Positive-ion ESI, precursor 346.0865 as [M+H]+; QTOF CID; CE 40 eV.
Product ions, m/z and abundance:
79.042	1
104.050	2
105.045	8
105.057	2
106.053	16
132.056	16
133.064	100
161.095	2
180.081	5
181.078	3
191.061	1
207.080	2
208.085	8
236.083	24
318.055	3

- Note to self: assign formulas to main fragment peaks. 133.064 C9H9O+, 132.056 C7H6N3+
- From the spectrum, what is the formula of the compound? C16H15N3O4S
- What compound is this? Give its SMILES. CCOC(=O)c1ccc(S(=O)(=O)Nc2ccc3cn[nH]c3c2)cc1
